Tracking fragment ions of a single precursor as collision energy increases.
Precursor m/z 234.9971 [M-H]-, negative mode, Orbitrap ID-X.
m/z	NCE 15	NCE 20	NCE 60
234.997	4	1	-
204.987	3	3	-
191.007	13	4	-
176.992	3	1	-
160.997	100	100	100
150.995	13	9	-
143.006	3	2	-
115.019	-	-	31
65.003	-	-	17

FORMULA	C9H7ClF2O3
SMILES	COc1ccc(Cl)cc1C(F)(F)C(=O)O
